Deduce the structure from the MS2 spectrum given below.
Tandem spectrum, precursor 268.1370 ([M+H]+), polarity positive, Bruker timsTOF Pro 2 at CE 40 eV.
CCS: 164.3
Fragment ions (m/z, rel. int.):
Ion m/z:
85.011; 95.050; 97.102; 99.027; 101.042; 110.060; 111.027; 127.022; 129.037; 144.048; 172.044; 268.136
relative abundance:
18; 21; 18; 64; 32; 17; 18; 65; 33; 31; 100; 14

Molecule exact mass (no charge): 267.1293
What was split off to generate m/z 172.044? C7H12
Composition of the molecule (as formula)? C14H21NO2S
Which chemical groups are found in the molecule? imide, thioether
Q: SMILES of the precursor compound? O=C1CC2(CCSC2)C(=O)N1CCC1CCCC1
